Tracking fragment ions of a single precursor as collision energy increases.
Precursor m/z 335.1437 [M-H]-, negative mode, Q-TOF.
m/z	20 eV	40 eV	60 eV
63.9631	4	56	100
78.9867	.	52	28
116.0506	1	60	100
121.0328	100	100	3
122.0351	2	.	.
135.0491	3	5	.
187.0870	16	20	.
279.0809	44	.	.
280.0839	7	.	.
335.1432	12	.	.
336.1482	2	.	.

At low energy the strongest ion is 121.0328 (C4H9O2S-), but at high energy 63.9631 (O2S-) outgrows it.
{"fragments": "279.0809 C13H15N2O3S-; 187.0870 C11H11N2O-; 121.0328 C4H9O2S-; 116.0506 C8H6N-; 78.9867 CH3O2S-; 63.9631 O2S-", "formula": "C17H24N2O3S", "smiles": "CC(C)(C)S(=O)(=O)CCNC(=O)CCn1ccc2ccccc21"}
